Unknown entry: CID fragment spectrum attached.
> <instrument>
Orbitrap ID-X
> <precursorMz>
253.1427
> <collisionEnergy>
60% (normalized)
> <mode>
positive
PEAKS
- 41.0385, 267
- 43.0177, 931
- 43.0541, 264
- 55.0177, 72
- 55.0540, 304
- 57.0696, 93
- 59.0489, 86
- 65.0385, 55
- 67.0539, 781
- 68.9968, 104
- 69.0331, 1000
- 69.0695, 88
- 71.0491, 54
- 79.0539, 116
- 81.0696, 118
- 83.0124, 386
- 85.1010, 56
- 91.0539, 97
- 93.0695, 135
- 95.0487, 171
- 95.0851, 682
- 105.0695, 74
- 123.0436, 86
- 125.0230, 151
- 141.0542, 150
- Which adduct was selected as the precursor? [M+H-H2O]+
- Based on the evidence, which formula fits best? C14H22O5
- SMILES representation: Cc1c(O)cc(CC(O)C(C)C(O)C(C)C)oc1=O
